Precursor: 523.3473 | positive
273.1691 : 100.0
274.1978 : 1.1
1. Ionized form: [2M+Na]+
2. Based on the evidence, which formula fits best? C13H22N4O
3. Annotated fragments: 273.1691 C13H22N4NaO+
4. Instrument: Bruker timsTOF Pro 2
5. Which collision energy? 20 eV
6. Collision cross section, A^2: 237.0
